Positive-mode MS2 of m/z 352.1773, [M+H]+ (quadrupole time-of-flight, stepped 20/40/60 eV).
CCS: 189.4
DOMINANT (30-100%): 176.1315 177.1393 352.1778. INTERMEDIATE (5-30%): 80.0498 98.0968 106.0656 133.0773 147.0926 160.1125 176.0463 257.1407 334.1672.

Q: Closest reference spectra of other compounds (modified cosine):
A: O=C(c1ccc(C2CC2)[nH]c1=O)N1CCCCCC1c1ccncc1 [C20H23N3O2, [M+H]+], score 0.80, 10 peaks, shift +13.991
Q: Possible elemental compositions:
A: C13H26ClF4N3O (-0.1 ppm), C19H21N5O2 (+1.4 ppm), C15H26FNO7 (+2.0 ppm), C17H26N3O3P (-3.3 ppm), C10H24F3N5O5 (-8.3 ppm); 40 CHNOPSFCl formulas within 10 ppm
Q: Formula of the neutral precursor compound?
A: C19H21N5O2
Q: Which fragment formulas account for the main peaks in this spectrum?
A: 334.1672 C19H20N5O+, 257.1407 C14H17N4O+, 177.1393 C11H17N2+, 176.1315 C11H16N2+, 176.0463 C8H6N3O2+, 147.0926 C9H11N2+, 133.0773 C8H9N2+, 98.0968 C6H12N+
Q: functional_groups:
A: amide, pyridine, pyrazole
Q: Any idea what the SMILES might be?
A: Cn1ncc2c(O)c(C(=O)N3CCCCCC3c3ccncc3)cnc21
